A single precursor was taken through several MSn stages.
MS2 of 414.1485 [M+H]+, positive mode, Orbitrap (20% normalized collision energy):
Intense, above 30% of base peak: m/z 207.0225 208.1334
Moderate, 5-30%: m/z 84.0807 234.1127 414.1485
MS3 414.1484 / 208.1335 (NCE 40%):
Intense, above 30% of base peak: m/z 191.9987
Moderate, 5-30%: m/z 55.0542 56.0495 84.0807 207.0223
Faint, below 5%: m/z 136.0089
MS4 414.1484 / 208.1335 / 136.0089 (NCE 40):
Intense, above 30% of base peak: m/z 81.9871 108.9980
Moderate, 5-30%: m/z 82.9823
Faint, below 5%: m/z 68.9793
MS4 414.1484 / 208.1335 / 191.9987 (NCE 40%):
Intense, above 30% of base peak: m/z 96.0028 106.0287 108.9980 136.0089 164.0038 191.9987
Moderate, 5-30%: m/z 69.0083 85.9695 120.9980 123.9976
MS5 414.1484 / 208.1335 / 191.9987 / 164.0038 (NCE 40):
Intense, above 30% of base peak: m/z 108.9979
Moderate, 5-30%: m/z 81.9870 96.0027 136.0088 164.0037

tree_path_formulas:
C21H24N3O4S+, minus C9H6N2O2S gives C12H18NO2+
State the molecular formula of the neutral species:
C21H23N3O4S
Connectivity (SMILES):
COc1ccc(OC2CCN(C(=O)Nc3nc4c(OC)cccc4s3)CC2)cc1
